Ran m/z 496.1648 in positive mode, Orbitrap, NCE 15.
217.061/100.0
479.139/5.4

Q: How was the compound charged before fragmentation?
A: [M+NH4]+
Q: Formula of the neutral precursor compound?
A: C24H22N4O5S
Q: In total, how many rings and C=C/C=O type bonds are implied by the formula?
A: 16
Q: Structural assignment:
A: n1(CCC(=O)Nc2ccc(C)c(NS(=O)(=O)c3ccccc3)c2)c(=O)[nH]c(=O)c2ccccc21
